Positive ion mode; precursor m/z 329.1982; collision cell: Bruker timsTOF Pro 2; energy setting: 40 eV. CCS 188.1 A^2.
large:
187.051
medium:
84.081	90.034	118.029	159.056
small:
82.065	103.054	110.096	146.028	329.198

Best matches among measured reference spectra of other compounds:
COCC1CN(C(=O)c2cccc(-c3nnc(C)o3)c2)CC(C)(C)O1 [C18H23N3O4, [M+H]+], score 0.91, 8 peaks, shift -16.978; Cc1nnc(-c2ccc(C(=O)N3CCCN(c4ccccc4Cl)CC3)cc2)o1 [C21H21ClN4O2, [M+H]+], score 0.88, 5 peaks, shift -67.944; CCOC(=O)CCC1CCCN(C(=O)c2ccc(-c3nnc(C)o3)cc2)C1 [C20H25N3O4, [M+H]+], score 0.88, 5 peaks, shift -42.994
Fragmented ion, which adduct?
[M+H]+
What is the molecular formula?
C18H24N4O2
Precursor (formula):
C18H25N4O2+
Main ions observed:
187.051 C10H7N2O2+, 159.056 C9H7N2O+, 84.081 C5H10N+
2D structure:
CCCN(C(=O)c1ccc(-c2nnc(C)o2)cc1)C1CCN(C)C1
Known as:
4-(5-methyl-1,3,4-oxadiazol-2-yl)-N-(1-methylpyrrolidin-3-yl)-N-propylbenzamide
